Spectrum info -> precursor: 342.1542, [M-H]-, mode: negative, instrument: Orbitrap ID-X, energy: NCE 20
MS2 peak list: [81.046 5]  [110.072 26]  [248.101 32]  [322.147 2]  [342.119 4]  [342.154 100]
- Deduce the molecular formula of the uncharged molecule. C18H19F2N5
- Elucidated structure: Cc1cn[nH]c1CNC1CCc2nc(-c3ccc(F)cc3F)cn2C1
